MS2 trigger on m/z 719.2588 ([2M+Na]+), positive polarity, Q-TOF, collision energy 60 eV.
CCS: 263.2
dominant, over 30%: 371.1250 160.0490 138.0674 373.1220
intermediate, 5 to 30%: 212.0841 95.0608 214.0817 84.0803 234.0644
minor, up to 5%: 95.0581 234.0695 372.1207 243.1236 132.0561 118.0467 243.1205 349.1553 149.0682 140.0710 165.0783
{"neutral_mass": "348.1353", "formula": "C17H21ClN4O2", "fragments": "212.0841 C11H15ClNO+, 160.0490 C6H7N3NaO+, 95.0608 C5H7N2+, 95.0581 C3H8N2Na+, 84.0803 C5H10N+", "diagnostic_ions": "84.0803 = tetrahydropyridinium (piperidine type)", "smiles": "Cn1ccnc1CNC(=O)N1CCC(Oc2ccccc2Cl)CC1"}
